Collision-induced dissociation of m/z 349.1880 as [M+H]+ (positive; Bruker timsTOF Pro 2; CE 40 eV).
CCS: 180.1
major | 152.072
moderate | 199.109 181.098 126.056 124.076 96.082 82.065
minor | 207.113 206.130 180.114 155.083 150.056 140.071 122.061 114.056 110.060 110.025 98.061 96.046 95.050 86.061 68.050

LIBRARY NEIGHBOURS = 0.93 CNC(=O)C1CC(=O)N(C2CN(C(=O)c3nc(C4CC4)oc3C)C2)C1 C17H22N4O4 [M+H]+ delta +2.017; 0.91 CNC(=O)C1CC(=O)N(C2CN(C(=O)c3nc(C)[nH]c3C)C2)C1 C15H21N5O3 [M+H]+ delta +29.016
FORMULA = C17H24N4O4
PRECURSOR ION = C17H25N4O4+
FRAGMENTS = 181.098 C9H13N2O2+, 152.072 C8H10NO2+, 126.056 C6H8NO2+
SMILES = C(C)(C)c1nc(C(=O)N2CC(N3CC(C(=O)NC)CC3=O)C2)c(C)o1
NAME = N-methyl-1-{1-[5-methyl-2-(propan-2-yl)-1,3-oxazole-4-carbonyl]azetidin-3-yl}-5-oxopyrrolidine-3-carboxamide
